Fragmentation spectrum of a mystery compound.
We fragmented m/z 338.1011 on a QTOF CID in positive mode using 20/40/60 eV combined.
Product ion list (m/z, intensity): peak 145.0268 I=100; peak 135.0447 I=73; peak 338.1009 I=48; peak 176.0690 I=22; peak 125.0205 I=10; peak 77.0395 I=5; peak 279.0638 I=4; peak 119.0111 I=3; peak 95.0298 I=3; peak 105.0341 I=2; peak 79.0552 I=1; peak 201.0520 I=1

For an [M+H]+ ion, the uncharged species has mass 338.1011 - 1.0073 = 337.0938 Da.
Taking C17H14F3NO3 from the 80 candidates at 10 ppm (+3.7 ppm error, RDBE 10).
Candidate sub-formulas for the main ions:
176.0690 C8H9F3N+, loss of C9H6O3
145.0268 C7H4F3+, loss of C10H11NO3
Cleaved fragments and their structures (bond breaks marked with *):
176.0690 *N(C)Cc1cc(F)c(F)c(F)c1
145.0268 *Cc1cc(F)c(F)c(F)c1
Result: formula C17H14F3NO3, SMILES CN(Cc1cc(F)c(F)c(F)c1)C(=O)Cc1ccc2c(c1)OCO2
